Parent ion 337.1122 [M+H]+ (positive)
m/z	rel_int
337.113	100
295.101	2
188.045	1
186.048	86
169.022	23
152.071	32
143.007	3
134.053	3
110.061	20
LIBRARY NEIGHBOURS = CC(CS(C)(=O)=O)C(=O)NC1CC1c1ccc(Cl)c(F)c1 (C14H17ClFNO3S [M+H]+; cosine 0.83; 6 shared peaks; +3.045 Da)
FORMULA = C17H18ClFN2O2
SMILES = C(CC(=O)NC1CC1c1ccc(Cl)c(F)c1)c1c(C)noc1C
INSTRUMENT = Bruker timsTOF Pro 2
COLLISION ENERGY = 20 eV
CCS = 184.1
